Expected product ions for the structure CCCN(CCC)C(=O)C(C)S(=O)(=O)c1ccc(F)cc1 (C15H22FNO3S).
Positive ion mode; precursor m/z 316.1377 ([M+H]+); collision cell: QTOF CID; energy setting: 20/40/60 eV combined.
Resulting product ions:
72.0811 -- 22 (C4H10N+)
95.0298 -- 81 (C6H4F+)
100.1129 -- 10 (C6H14N+)
102.1285 -- 46 (C6H16N+)
123.0284 -- 14
123.0612 -- 22
128.1079 -- 32 (C7H14NO+)
142.9967 -- 12 (C6H4FOS+)
157.1471 -- 25 (C9H19NO+)
158.9918 -- 24 (C6H4FO2S+)
274.0912 -- 28 (C12H17FNO3S+)
316.1381 -- 100 (C15H23FNO3S+)
